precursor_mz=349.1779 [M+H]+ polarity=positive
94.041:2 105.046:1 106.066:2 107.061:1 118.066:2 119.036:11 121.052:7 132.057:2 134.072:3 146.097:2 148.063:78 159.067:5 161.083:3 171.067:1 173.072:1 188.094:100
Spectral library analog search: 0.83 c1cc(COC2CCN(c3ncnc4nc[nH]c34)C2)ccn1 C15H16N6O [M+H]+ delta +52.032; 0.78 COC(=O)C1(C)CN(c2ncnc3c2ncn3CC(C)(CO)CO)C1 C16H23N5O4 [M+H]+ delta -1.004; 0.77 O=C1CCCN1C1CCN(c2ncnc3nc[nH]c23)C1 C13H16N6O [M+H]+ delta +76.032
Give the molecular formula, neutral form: C19H20N6O
PRECURSOR_FORMULA: C19H21N6O+
Annotated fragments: 188.094 C9H10N5+, 161.083 C8H9N4+, 159.067 C8H7N4+, 148.063 C6H6N5+, 121.052 C5H5N4+, 119.036 C5H3N4+
Structure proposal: O=C(CNc1ncnc2c1ncn2C1CC1)N1CCCc2ccccc21
MS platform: Bruker timsTOF Pro 2
CE: 60 eV
Collision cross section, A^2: 187.1
